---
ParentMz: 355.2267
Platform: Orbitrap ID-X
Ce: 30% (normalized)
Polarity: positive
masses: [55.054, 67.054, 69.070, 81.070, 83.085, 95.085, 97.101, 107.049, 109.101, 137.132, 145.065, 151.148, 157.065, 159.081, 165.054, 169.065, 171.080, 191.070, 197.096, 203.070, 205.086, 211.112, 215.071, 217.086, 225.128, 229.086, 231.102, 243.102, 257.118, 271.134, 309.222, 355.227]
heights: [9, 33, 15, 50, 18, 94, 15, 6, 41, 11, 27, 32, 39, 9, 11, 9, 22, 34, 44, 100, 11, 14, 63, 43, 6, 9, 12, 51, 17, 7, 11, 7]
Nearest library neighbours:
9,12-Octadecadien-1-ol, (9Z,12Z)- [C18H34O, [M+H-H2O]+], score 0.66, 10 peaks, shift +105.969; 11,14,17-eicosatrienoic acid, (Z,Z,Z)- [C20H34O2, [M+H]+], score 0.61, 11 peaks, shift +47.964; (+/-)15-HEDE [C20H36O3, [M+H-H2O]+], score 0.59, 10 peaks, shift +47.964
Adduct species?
[M+H-2H2O]+
Neutral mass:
390.2406
What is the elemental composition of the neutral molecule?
C23H34O5
Which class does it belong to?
Benzenoids > Benzene and substituted derivatives > Phenoxyacetic acid derivatives
Groups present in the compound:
carboxylic acid, alcohol, benzene ring
Resolved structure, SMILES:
C(CCCC)C(O)CCC1C(O)CC2Cc3c(cccc3OCC(=O)O)CC21
Which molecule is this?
Treprostinil
